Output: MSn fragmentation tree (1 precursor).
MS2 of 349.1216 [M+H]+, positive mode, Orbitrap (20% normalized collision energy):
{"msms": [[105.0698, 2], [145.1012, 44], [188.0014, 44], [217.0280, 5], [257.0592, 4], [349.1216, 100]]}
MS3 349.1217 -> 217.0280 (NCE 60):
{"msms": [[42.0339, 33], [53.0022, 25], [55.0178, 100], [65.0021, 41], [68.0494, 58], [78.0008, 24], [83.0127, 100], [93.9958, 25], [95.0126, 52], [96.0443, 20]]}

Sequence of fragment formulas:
C17H21N2O4S+ -(C10H12)-> C7H9N2O4S+
{"formula": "C17H20N2O4S", "smiles": "CNS(=O)(=O)c1cc(C(=O)N2CCC(c3ccccc3C)C2)co1"}
